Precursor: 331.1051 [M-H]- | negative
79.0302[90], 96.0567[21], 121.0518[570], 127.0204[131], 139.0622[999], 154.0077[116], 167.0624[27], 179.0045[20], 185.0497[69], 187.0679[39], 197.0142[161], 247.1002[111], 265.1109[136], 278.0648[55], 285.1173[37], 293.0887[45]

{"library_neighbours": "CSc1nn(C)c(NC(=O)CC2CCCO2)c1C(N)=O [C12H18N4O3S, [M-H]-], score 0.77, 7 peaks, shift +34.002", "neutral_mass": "332.1119", "formula": "C13H18F2N4O2S", "fragments": "265.1109 C12H14FN4O2-; 197.0142 C6H5N4O2S-; 154.0077 C5H4N3OS-; 139.0622 C5H7N4O-; 121.0518 C5H5N4-", "smiles": "CSc1nn(C)c(NC(=O)C2CCCC(F)(F)C2)c1C(N)=O", "instrument": "Bruker timsTOF Pro 2", "collision_energy": "40 eV", "ccs": "179.3"}
